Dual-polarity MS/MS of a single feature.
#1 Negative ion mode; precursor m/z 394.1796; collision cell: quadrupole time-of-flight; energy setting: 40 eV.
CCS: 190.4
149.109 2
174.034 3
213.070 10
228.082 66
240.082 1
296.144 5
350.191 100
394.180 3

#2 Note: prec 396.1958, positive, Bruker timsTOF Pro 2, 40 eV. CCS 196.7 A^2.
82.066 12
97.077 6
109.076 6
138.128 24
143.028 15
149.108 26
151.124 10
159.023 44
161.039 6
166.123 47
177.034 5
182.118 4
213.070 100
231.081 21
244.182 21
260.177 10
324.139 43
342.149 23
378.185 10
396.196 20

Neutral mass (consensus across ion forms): 395.1869 from 394.1796 as [M-H]-; 395.1885 from 396.1958 as [M+H]+
Question: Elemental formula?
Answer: C19H29N3O4S
Question: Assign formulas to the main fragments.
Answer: from the [M+H]+ precursor, 342.149 C15H24N3O4S+; 324.139 C15H22N3O3S+; 166.123 C10H16NO+; 149.108 C9H13N2+; 138.128 C9H16N+
Question: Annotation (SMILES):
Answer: CCc1nc(S(=O)(=O)N2CC(C(=O)O)C(C3CCCC3)C2)cn1CC1CC1
